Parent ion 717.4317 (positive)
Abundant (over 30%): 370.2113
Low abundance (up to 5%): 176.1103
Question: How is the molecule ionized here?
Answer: [2M+Na]+
Question: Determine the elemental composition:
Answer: C19H29N3O3
Question: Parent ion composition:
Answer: C38H58N6NaO6+
Question: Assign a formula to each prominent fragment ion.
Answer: 370.2113 C19H29N3NaO3+
Question: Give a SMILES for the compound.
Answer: N1(c2ccccc2CN(C)C(=O)C(NC(C)=O)C(C)C)CCOCC1
Question: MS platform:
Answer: Bruker timsTOF Pro 2
Question: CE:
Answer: 20/40/60 eV combined
Question: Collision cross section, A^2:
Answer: 276.3
